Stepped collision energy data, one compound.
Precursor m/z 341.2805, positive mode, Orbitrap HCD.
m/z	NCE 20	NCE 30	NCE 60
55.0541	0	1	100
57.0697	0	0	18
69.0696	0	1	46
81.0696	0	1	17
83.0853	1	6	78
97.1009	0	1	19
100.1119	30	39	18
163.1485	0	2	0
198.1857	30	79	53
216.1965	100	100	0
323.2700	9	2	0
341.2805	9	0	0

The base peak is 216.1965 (C12H26NO2+) when the collision energy is low and 55.0541 (C4H7+) when it is high.
{"adduct": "[M+H]+", "fragments": "216.1965 C12H26NO2+, 198.1857 C12H24NO+, 100.1119 C6H14N+, 97.1009 C7H13+, 83.0853 C6H11+, 81.0696 C6H9+, 69.0696 C5H9+, 57.0697 C4H9+", "formula": "C19H36N2O3", "smiles": "O=C(O)CCCCCCCCCCCNC(=O)NC1CCCCC1", "name": "CUDA"}
